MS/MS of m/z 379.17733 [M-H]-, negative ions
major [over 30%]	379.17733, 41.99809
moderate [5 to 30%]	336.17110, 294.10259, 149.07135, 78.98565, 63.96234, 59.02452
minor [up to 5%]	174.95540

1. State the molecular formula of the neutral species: C21H24N4O3
2. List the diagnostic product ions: 41.99809 = cyanate
3. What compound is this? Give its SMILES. NC(=O)NCc1ccc(C(=O)NCC2CC(=O)N(Cc3ccccc3)C2)cc1
4. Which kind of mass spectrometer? Orbitrap ID-X, MSn scans merged into one pseudo-MS2
5. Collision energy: stepped or merged NCE 20/30/40/60
